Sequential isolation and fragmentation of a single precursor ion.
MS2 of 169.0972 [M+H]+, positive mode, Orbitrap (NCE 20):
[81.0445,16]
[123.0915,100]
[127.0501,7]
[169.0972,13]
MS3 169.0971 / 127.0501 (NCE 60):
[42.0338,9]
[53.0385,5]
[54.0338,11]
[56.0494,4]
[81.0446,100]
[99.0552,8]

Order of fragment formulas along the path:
C8H13N2O2+, minus C3H6 gives C5H7N2O2+
{"formula": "C8H12N2O2", "smiles": "CC(C)n1ccc(CC(=O)O)n1"}
